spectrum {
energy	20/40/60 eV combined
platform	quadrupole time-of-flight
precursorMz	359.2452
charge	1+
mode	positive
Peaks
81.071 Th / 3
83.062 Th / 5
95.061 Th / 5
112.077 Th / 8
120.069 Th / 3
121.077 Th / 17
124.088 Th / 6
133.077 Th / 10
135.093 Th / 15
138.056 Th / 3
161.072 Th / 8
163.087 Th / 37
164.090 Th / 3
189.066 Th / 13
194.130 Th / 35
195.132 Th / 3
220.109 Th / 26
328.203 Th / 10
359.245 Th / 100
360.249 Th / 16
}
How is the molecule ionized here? [M+H]+. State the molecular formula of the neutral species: C20H30N4O2. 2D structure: CN1C(=O)CCC(C(=O)NCCC2=CCCCCC2)C1c1nccn1C.
